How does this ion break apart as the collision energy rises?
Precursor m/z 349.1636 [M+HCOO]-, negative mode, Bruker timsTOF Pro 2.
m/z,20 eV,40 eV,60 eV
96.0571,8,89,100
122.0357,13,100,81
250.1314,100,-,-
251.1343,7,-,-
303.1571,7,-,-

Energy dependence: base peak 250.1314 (C11H16N5O2-) at low CE -> 96.0571 (C4H6N3-) at high CE.
1. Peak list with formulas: 250.1314 C11H16N5O2-; 122.0357 C5H4N3O-; 96.0571 C4H6N3-
2. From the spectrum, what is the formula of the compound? C14H20N6O2
3. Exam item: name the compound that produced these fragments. 1-[1-(2-cyanoethyl)-5-methyl-1H-pyrazol-3-yl]-3-[(1-methyl-5-oxopyrrolidin-3-yl)methyl]urea
4. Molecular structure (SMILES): Cc1cc(NC(=O)NCC2CC(=O)N(C)C2)nn1CCC#N
